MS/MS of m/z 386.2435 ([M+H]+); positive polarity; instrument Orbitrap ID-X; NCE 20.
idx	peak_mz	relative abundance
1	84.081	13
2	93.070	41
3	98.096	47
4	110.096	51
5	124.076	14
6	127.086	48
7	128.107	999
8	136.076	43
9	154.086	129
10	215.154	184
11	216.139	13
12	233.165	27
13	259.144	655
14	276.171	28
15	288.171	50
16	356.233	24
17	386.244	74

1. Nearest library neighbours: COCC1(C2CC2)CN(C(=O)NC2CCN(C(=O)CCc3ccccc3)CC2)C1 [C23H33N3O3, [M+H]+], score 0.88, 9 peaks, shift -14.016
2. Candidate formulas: C19H35ClF3NO (+0.8 ppm), C22H31N3O3 (-0.8 ppm), C22H34ClF2N (+3.7 ppm); 20 CHNOPSFCl formulas within 5 ppm
3. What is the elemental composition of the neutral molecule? C22H31N3O3
4. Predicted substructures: amide, urea, benzene ring, piperidine
5. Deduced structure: O=C(CCc1ccccc1)N1CCC(NC(=O)N2CCC3(CCO3)CC2)CC1
6. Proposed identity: N-[1-(3-phenylpropanoyl)piperidin-4-yl]-1-oxa-7-azaspiro[3.5]nonane-7-carboxamide
